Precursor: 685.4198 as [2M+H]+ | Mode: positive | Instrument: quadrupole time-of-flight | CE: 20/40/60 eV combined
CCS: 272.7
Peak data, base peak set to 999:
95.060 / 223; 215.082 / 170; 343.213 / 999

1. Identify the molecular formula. C19H26N4O2
2. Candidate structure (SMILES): CC1CN(C(=O)c2ccc(OCc3nccn3C)cc2)CC1N(C)C
